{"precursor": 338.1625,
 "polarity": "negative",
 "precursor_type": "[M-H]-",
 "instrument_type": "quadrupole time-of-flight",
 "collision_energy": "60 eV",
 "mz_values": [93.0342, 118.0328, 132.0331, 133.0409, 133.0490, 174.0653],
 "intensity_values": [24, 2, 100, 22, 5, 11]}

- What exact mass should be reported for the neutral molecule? 339.1695
- Precursor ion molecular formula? C18H20N5O2-
- Formula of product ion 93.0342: C6H5O-
- Which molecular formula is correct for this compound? C18H21N5O2
- Structure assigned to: N-[1-(1,3-benzoxazol-2-yl)-5-methylpyrrolidin-3-yl]-3-(1H-pyrazol-4-yl)propanamide
- In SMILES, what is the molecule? CC1CC(NC(=O)CCc2cn[nH]c2)CN1c1nc2ccccc2o1
